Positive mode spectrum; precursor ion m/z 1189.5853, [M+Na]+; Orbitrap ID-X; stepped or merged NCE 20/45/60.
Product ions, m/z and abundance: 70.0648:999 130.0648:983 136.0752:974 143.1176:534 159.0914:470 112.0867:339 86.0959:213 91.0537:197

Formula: C56H78N16O12
Groups: amide; lactam; phenol; alcohol; guanidine; benzene ring; indole
Smiles: CCNC(=O)C1CCCN1C(=O)C(CCCN=C(N)N)NC(=O)C(CC(C)C)NC(=O)C(C)NC(=O)C(Cc1ccc(O)cc1)NC(=O)C(CO)NC(=O)C(Cc1c[nH]c2ccccc12)NC(=O)C(Cc1cnc[nH]1)NC(=O)C1CCC(=O)N1
Name: Alarelin
